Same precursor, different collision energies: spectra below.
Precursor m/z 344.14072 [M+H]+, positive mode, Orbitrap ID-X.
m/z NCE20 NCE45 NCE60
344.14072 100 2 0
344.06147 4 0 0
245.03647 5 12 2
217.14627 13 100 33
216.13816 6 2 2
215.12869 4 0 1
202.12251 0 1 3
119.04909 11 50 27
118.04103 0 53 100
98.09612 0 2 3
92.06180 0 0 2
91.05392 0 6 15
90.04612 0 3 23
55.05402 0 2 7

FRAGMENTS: 245.03647 C14H10ClO2+, 217.14627 C14H19NO+, 119.04909 C8H7O+, 91.05392 C7H7+, 90.04612 C7H6+
FORMULA: C20H22ClNO2
SMILES: CC1CCCCN1C(=O)c1cccc(COc2ccccc2Cl)c1
NAME: 2-chlorophenyl 3-[(2-methyl-1-piperidinyl)carbonyl]benzyl ether
